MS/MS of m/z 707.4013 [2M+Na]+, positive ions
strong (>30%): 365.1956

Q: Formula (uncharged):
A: C19H26N4O2
Q: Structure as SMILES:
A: C(CC)OC1CCCN(C(=O)Nc2cnn(-c3ccccc3)c2)CC1
Q: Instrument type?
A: Bruker timsTOF Pro 2
Q: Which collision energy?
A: 60 eV
Q: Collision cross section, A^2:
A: 264.2
